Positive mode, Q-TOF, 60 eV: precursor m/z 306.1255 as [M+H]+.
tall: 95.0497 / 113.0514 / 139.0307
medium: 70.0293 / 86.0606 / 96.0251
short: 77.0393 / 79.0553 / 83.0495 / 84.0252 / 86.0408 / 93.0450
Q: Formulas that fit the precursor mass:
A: C15H16FN3O3 (+2.1 ppm), C11H20F4NO2P (+4.7 ppm), C8H13F2N9O2 (+7.2 ppm), C9H21ClFN3O5 (+9.3 ppm); 41 CHNOPSFCl formulas within 10 ppm
Q: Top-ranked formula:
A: C15H16FN3O3
Q: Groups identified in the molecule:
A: urea, pyridine, morpholine, furan, aryl fluoride
Q: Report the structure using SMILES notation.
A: Cc1ccc(C2COCCN2C(=O)Nc2ccncc2F)o1
